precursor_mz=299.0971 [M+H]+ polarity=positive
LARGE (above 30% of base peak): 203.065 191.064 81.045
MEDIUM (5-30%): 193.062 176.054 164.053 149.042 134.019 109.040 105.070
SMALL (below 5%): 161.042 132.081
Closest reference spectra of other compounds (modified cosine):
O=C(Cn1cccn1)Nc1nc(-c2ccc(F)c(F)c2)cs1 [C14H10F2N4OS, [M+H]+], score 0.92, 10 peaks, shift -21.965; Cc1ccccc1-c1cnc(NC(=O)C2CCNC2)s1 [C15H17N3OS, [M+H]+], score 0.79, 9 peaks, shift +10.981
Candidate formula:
C15H14N4OS
Formula, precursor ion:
C15H15N4OS+
Fragment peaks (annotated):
203.065 C11H11N2S+; 191.064 C10H11N2S+; 176.054 C10H10NS+; 109.040 C5H5N2O+; 81.045 C4H5N2+
Structural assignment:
c1(NC(=O)Cn2cccn2)nc(-c2ccc(C)cc2)cs1
MS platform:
Bruker timsTOF Pro 2
Which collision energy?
40 eV
CCS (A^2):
169.4
